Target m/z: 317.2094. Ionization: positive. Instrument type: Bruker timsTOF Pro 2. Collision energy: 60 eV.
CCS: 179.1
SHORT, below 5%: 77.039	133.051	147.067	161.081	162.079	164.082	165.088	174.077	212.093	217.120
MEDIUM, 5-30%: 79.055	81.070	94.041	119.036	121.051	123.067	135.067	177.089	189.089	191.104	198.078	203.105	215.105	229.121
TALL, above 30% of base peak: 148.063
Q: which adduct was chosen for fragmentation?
[M+H]+
Which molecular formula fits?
C16H24N6O
Output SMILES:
Cn1ncc2c(N)nc(N3CCC(O)C(C4CCCC4)C3)nc21
Identified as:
rac-(3R,4R)-1-{4-amino-1-methyl-1H-pyrazolo[3,4-d]pyrimidin-6-yl}-3-cyclopentylpiperidin-4-ol
